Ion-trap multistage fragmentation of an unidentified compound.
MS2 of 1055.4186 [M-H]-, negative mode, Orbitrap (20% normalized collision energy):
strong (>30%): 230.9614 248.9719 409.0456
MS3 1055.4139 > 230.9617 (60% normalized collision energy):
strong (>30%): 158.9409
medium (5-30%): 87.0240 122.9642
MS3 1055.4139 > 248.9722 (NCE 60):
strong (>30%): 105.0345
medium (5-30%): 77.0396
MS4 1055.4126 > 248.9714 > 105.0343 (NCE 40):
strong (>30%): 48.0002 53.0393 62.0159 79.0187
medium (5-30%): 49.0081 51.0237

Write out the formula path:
C52H73Cl2O18- -(C43H68O15)-> C9H5Cl2O3-
C52H73Cl2O18- -(C43H66O14)-> C9H7Cl2O4-
{"formula": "C52H74Cl2O18", "class": "Phenylpropanoids and polyketides / Macrolides and analogues", "np_class": "Polyketides > Macrolides > Ansa macrolides", "smiles": "CCc1c(Cl)c(O)c(Cl)c(O)c1C(=O)OC1C(C)OC(OCC2=CC=CCC(O)C(C)=CC(CC)C(OC3OC(C)(C)C(OC(=O)C(C)C)C(O)C3O)C(C)=CC(C)=CCC(C(C)O)OC2=O)C(OC)C1O", "name": "Fidaxomicin", "reported_from": "Dactylosporangium aurantiacum, Actinoplanes deccanensis"}
